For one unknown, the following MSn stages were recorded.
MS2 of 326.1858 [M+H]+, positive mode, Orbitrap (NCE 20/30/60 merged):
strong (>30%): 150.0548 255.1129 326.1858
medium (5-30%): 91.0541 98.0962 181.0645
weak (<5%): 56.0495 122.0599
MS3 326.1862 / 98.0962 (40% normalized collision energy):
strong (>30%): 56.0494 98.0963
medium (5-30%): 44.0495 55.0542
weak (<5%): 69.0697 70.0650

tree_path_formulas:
C19H24N3O2+, minus C13H12N2O2 gives C6H12N+
FORMULA	C19H23N3O2
NAME	N-BENZYL-6-OXO-1-[2-(PYRROLIDIN-1-YL)ETHYL]-1,6-DIHYDROPYRIDINE-3-CARBOXAMIDE
SMILES	O=C(NCc1ccccc1)c1ccc(=O)n(CCN2CCCC2)c1
